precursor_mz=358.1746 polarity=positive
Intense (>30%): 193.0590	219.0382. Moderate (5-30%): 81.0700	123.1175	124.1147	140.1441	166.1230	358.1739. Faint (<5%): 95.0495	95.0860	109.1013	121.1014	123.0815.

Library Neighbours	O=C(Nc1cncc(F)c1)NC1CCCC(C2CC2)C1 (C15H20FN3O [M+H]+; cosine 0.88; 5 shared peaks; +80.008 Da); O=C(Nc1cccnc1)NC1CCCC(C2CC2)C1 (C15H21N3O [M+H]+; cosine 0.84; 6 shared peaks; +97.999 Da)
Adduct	[M+H]+
Candidate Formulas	C17H22F3N3O2 (+2.6 ppm), C10H19F4N9O (+6.9 ppm), C14H26F3N3O2S (-6.9 ppm), C20H19N7 (-8.0 ppm); 54 CHNOPSFCl formulas within 10 ppm
Formula	C17H22F3N3O2
Smiles	C(n1cccc(NC(=O)N2CC3(CCC3)C2C(C)C)c1=O)C(F)(F)F
Instrument	Bruker timsTOF Pro 2
Collision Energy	20 eV
Ccs	182.1
